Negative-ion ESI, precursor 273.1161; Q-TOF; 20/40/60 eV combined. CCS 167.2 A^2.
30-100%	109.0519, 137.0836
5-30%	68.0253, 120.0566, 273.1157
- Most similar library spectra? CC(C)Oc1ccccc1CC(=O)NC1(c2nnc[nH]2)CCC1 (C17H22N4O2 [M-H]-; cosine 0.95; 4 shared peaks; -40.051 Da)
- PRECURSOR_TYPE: [M-H]-
- Possible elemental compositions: C14H15FN4O (+1.4 ppm), C17H14N4 (+5.6 ppm), C8H20ClFN4O3 (+9.4 ppm); 21 CHNOPSFCl formulas within 10 ppm
- Molecular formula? C14H15FN4O
- Main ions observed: 137.0836 C6H9N4-, 120.0566 C6H6N3-, 109.0519 C4H5N4-, 68.0253 C2H2N3-
- Canonical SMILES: O=C(Cc1ccc(F)cc1)NC1(c2nnc[nH]2)CCC1
